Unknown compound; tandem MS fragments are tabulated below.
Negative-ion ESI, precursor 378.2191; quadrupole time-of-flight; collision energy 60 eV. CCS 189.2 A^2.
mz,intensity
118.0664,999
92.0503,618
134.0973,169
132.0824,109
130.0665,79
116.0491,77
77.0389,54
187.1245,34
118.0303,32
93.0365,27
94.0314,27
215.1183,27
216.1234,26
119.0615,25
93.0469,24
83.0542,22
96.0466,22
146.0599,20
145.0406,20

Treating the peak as [M-H]- leaves a neutral of 378.2191 + 1.0073 = 379.2264 Da.
Mass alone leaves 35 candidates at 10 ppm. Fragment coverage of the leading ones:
C14H31FN7O2P +0.8 ppm, 94%
C23H29N3O2 +1.1 ppm, 93%
C20H30FN3O3 -2.0 ppm, 95%
C16H26FN9O +5.1 ppm, 94%
C20H33N3O2S -7.8 ppm, 94%
Explained-intensity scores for C23H29N3O2 and C20H30FN3O3 are indistinguishable; the molecular formula is C23H29N3O2 (+1.1 ppm, RDBE 11).
Here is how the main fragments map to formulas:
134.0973 C9H12N-, loss of C14H16N2O2
132.0824 C9H10N-, loss of C14H18N2O2
130.0665 C9H8N-, loss of C14H20N2O2
118.0664 C8H8N-, loss of C15H20N2O2
116.0491 C8H6N-, loss of C15H22N2O2
92.0503 C6H6N-, loss of C17H22N2O2
77.0389 C6H5-, loss of C17H23N3O2
Assigned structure N(C(=O)C1CCCN(CC(=O)N(c2ccccc2)C(C)C)C1)c1ccccc1; molecular formula C23H29N3O2.
